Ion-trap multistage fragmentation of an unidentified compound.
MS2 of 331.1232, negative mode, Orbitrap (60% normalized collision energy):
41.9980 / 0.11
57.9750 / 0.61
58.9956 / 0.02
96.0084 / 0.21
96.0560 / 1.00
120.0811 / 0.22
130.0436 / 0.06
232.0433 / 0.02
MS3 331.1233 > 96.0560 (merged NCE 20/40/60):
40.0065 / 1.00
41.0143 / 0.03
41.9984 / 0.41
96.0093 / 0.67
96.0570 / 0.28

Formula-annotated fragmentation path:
C16H19N4O2S- -(C12H13NO2S)-> C4H6N3-
Adduct: [M-H]-
Formula: C16H20N4O2S
Smiles: CC(C)=NNC1=NC(=O)C(CC(=O)Nc2cc(C)cc(C)c2)S1
